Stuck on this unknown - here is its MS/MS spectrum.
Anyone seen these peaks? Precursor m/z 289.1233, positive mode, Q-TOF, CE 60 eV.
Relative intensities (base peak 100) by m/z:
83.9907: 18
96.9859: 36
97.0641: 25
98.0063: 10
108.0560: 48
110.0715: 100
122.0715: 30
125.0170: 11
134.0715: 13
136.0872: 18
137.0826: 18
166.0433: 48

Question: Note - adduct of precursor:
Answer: [M+H]+
Question: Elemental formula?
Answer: C13H16N6S
Question: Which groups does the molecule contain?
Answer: nitrile; piperidine
Question: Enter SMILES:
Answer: Cc1nsc(N2CCCC(c3nncn3C)C2)c1C#N
